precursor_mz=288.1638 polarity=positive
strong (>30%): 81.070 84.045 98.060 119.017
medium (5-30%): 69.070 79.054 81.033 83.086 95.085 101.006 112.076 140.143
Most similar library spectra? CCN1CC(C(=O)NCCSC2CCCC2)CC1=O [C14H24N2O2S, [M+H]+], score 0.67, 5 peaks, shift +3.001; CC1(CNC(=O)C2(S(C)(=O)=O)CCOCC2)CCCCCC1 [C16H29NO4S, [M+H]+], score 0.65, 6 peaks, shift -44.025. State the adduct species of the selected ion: [M+H]+. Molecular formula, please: C14H25NO3S. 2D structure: CC1(CNC(=O)CC2CS(=O)(=O)C2)CCCCCC1. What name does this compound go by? 2-(1,1-dioxo-1lambda6-thietan-3-yl)-N-[(1-methylcycloheptyl)methyl]acetamide. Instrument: Bruker timsTOF Pro 2. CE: 60 eV. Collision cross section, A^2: 172.6.
